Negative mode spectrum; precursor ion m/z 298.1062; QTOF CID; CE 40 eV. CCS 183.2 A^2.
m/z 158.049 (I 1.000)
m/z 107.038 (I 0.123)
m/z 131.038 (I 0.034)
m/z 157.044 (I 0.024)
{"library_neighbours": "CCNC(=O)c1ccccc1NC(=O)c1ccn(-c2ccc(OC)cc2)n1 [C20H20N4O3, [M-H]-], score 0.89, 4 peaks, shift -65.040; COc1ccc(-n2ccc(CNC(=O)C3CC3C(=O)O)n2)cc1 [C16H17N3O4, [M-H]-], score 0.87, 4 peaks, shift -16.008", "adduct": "[M-H]-", "formula": "C13H13N7O2", "smiles": "COc1ccc(-n2ccc(C(=O)NCc3nnn[nH]3)n2)cc1"}
